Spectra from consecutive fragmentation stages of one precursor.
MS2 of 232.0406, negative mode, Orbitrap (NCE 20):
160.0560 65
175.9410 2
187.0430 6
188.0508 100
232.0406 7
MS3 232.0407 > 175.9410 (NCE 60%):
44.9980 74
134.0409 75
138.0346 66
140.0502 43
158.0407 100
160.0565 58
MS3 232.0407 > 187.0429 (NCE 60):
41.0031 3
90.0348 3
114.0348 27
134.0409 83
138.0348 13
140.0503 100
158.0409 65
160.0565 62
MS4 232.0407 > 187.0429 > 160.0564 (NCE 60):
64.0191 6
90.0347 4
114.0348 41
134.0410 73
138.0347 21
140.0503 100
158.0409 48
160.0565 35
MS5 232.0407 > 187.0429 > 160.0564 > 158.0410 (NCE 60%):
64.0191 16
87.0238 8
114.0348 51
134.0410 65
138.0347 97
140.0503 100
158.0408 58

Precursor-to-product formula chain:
C12H7FNO3- -(CHO2)-> C11H6FNO-
- Ion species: [M-H]-
- Suggest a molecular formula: C12H8FNO3
- Compound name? 1-(4-fluorophenyl)-6-oxo-1,6-dihydropyridine-3-carboxylic acid
- What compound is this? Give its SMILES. O=C(O)c1ccc(=O)n(-c2ccc(F)cc2)c1
